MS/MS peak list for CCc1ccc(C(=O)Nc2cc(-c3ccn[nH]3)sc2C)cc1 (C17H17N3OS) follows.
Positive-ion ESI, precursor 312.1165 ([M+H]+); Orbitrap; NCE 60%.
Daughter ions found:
133.0644, 100 "C9H9O+" | 133.0755, 22 | 79.0538, 17 "C6H7+" | 105.0695, 17 "C8H9+" | 123.0800, 11 | 103.0538, 10 "C8H7+" | 147.0788, 3 | 95.0488, 2
